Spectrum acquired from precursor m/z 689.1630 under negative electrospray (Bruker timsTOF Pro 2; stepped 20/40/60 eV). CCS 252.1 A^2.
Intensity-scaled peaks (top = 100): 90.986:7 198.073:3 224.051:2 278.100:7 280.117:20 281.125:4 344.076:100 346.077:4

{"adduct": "[2M-H]-", "formula": "C15H17F2NO4S", "fragments": "278.100 C15H14F2NO2-, 90.986 C2H3O2S-", "groups": "amide; sulfone; benzene ring", "smiles": "c1(OC(F)F)ccc(C2CC2NC(=O)C2CCS(=O)(=O)C2)cc1"}
